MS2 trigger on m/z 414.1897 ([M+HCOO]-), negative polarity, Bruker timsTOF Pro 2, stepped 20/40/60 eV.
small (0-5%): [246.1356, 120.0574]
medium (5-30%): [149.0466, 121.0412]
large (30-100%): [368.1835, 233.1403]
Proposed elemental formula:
C18H23N7O2
Tentative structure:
Cn1cc(-c2nc(C3CCCCCN3C(=O)CCc3c[nH]cn3)no2)cn1
